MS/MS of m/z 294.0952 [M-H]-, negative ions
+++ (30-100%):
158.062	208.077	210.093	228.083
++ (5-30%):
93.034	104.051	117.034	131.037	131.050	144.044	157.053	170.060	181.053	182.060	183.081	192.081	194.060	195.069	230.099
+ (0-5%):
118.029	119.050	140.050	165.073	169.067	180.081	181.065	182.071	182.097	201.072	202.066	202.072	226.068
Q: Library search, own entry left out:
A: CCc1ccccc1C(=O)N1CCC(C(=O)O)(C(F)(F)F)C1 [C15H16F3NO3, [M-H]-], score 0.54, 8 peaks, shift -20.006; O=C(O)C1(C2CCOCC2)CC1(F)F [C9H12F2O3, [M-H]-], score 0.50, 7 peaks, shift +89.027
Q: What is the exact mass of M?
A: 295.1020
Q: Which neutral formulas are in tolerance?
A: C10H21N3O3S2 (+0.1 ppm), C15H15F2NO3 (+1.6 ppm), C10H16ClF2N5O (+4.5 ppm), C8H12F3N7O2 (+6.8 ppm); 32 CHNOPSFCl formulas within 10 ppm
Q: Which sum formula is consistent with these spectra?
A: C15H15F2NO3
Q: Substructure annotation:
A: carboxylic acid, tertiary amine, benzene ring, piperidine, furan
Q: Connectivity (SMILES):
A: O=C(O)C1CCN(Cc2coc3ccccc23)CC1(F)F
Q: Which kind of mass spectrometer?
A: Bruker timsTOF Pro 2
Q: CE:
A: 40 eV
Q: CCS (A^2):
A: 169.9
